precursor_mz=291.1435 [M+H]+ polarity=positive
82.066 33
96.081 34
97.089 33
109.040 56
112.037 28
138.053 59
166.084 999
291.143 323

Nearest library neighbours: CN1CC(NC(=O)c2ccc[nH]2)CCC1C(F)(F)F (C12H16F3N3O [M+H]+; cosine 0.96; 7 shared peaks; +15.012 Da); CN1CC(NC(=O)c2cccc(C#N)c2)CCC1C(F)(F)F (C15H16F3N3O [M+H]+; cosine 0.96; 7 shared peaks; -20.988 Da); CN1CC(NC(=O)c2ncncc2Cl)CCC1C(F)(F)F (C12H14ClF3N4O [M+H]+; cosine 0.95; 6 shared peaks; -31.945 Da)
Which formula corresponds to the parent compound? C12H17F3N4O
Write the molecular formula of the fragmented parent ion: C12H18F3N4O+
Substructures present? amide, tertiary amine, piperidine, imidazole, trifluoromethyl
Annotation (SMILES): CN1CC(NC(=O)c2cn(C)cn2)CCC1C(F)(F)F
Instrument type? Bruker timsTOF Pro 2
Which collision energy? stepped 20/40/60 eV
Collision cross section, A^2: 159.4
